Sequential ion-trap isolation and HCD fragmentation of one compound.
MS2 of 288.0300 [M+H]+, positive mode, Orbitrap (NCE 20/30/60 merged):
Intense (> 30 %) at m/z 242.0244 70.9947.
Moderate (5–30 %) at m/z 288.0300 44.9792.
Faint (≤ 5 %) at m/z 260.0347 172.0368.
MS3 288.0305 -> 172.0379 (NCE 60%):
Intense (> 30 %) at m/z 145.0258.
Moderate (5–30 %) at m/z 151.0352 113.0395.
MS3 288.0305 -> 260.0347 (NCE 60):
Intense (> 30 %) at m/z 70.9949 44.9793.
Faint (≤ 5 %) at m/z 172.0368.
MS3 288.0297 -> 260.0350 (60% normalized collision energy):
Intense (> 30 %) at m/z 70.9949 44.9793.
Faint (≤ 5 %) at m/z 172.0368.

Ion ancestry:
C12H9F3NO2S+ -(CO)-> C11H9F3NOS+
C12H9F3NO2S+ -(CO)-> C11H9F3NOS+
Q: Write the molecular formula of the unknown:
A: C12H8F3NO2S
Q: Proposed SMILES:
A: O=C(O)Cc1csc(-c2cccc(C(F)(F)F)c2)n1
